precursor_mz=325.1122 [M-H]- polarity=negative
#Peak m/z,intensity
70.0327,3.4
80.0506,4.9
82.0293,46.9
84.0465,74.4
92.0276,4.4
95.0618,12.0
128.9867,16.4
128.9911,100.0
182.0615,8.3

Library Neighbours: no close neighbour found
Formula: C16H20ClFN2O2
Precursor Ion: C16H19ClFN2O2-
Fragments: 128.9911 C6H3ClF-; 84.0465 C4H6NO-; 82.0293 C4H4NO-
Rdbe: 7
Name: 3-chloro-4-fluoro-N-[(1R,2S)-2-(3-hydroxypyrrolidin-1-yl)cyclopentyl]benzamide
Smiles: OC1CCN(C2CCCC2NC(=O)c2ccc(F)c(Cl)c2)C1
Instrument: Bruker timsTOF Pro 2
Collision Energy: 60 eV
Ccs: 176.1
